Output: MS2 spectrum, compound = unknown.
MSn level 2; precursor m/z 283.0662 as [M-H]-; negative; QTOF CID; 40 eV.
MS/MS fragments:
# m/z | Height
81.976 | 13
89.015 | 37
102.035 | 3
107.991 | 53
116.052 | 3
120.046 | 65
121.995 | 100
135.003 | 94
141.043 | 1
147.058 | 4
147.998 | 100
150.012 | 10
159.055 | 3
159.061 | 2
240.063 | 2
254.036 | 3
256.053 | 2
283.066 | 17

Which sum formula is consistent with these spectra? C14H12N4OS
What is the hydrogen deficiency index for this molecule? 11
Write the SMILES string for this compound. NC(=O)c1ccc(CNc2ncnc3sccc23)cc1
